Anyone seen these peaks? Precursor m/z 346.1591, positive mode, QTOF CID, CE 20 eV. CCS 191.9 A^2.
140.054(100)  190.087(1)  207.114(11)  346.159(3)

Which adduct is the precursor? [M+H]+. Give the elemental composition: C18H23N3O2S. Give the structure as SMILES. CCN(C)C(=O)c1cccc(C(=O)NC(C)(C)c2ncc(C)s2)c1.
